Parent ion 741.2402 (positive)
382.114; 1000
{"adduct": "[2M+Na]+", "neutral_mass": "359.1245", "formula": "C19H16F3N3O", "precursor_ion": "C38H32F6N6NaO2+", "instrument": "Bruker timsTOF Pro 2", "collision_energy": "60 eV", "ccs": "246.8"}
